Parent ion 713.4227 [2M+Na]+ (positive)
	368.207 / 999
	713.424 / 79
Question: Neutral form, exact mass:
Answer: 345.2165
Question: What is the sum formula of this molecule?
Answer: C18H27N5O2
Question: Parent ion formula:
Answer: C36H54N10NaO4+
Question: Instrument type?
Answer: Bruker timsTOF Pro 2
Question: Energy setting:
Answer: stepped 20/40/60 eV
Question: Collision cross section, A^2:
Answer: 271.9
